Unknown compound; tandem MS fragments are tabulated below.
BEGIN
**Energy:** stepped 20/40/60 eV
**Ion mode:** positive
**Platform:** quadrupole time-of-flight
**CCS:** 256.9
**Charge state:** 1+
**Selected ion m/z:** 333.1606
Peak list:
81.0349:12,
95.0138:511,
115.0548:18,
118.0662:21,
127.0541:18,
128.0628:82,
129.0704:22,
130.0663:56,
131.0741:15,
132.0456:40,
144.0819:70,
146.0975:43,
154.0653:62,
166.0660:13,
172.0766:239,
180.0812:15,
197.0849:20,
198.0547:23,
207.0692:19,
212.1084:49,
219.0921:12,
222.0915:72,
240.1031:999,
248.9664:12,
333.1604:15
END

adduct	[M+H]+
precursor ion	C21H21N2O2+
fragments	240.1031 C15H14NO2+, 222.0915 C15H12NO+, 172.0766 C11H10NO+, 154.0653 C11H8N+, 144.0819 C10H10N+, 130.0663 C9H8N+, 128.0628 C10H8+, 95.0138 C5H3O2+
formula	C21H20N2O2
rdbe	13
groups	amide; aniline nitrogen; benzene ring; furan
smiles	CC1CC(N(C(=O)c2ccco2)c2ccccc2)c2ccccc2N1
